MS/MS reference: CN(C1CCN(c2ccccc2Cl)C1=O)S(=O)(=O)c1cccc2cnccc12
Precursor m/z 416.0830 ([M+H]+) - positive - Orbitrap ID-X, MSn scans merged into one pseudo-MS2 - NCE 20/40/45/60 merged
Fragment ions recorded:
129.0570 999 C9H7N+
416.0824 513 C20H19ClN3O3S+
146.0599 451 C9H8NO+
130.0649 282 C9H8N+
140.0260 232 C7H7ClN+
194.0364 149 C10H9ClNO+
105.0569 109 C7H7N+
195.0445 92
70.0648 87 C4H8N+
132.0441 76 C8H6NO+
156.0554 73
91.0542 72
118.0650 60 C8H8N+
249.0694 57 C12H13N2O2S+
145.0520 52
117.0572 49 C8H7N+
